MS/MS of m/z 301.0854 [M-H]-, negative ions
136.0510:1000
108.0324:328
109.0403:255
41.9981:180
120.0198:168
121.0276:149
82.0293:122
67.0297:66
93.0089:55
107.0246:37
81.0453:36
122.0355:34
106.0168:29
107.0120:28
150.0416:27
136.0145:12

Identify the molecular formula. C13H11FN6O2. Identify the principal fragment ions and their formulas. 41.9981 CNO-. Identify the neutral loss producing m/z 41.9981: C12H10FN5O. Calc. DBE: 11. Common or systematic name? N-(3-fluorophenyl)-2-{7-methyl-4-oxo-3H,4H,7H-pyrazolo[3,4-d][1,2,3]triazin-3-yl}acetamide. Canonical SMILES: Cn1ncc2c(=O)n(CC(=O)Nc3cccc(F)c3)nnc21. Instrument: Orbitrap ID-X. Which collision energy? NCE 30.
